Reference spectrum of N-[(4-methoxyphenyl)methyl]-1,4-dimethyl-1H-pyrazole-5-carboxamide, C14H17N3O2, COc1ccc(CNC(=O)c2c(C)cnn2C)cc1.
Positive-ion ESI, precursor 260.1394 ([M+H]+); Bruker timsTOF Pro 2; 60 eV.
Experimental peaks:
121.065:100.0, 106.042:10.9, 97.077:4.9, 93.071:2.6, 91.055:56.3, 78.047:79.3,
77.039:62.8
